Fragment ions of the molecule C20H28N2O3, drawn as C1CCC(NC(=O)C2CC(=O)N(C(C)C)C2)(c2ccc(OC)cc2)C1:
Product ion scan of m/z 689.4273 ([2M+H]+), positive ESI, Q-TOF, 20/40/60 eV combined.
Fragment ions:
mzs = [121.0658, 171.1137, 175.1131, 345.2185, 689.4288]
intensities = [56, 152, 999, 230, 23]
